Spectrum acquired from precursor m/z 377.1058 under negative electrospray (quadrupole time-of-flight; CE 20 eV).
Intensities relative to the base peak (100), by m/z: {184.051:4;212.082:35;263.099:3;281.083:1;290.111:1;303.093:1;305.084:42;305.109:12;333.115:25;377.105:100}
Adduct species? [M-H]-. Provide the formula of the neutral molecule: C20H15FN4O3. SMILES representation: O=C(O)CCCc1nc2ccccc2c2nc(=O)c(-c3ccc(F)cc3)nn12.
